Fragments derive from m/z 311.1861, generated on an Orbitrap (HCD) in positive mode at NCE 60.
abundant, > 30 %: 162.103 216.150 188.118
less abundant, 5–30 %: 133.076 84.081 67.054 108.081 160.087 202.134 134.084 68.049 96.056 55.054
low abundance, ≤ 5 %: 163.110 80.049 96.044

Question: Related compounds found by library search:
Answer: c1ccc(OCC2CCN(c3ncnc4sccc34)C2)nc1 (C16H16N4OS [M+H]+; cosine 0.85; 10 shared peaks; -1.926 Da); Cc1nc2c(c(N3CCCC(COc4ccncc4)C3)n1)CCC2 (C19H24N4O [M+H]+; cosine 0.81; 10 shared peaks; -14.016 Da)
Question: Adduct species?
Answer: [M+H]+
Question: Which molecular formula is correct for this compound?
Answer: C18H22N4O
Question: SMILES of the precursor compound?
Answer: Cc1cc(N2CCC(COc3ccccn3)C2)nc(C2CC2)n1
